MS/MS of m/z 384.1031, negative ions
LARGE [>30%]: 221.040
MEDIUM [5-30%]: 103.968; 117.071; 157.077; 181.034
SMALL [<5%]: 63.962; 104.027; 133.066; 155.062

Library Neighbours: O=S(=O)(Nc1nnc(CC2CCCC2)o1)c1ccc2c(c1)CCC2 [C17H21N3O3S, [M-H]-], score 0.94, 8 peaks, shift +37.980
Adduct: [M-H]-
Neutral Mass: 385.1096
Candidate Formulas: C19H19N3O4S (+1.9 ppm), C20H20NO5P (+6.4 ppm), C14H23ClF2N3O3P (-7.8 ppm), C22H21ClFNS (+9.5 ppm); 137 CHNOPSFCl formulas within 10 ppm
Formula: C19H19N3O4S
Fragments: 181.034 C9H9O2S-; 117.071 C9H9-
Groups: sulfonamide, benzene ring
Smiles: CCOc1ccc(-c2nnc(NS(=O)(=O)c3ccc4c(c3)CCC4)o2)cc1
Instrument: Bruker timsTOF Pro 2
Collision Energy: 60 eV
Ccs: 201.1
